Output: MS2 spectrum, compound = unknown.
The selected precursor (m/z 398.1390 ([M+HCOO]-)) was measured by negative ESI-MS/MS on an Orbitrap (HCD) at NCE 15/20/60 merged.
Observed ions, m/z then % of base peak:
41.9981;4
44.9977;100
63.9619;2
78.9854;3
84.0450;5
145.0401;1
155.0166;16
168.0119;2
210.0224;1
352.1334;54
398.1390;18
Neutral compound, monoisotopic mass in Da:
353.1409
Parent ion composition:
C17H24N3O6S-
Peak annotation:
352.1334 C16H22N3O4S-; 155.0166 C7H7O2S-; 84.0450 C4H6NO-; 41.9981 CNO-
What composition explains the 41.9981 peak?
CNO-
Neutral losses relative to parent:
CH2O2 (formic acid from the adduct) to 352.1334
Are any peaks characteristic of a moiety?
41.9981 = cyanate
What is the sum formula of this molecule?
C16H23N3O4S
Q: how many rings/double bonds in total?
7
Structural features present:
lactam, sulfone, urea, benzene ring
Predicted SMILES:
CC(CN1CCCC1=O)NC(=O)NCc1ccc(S(C)(=O)=O)cc1
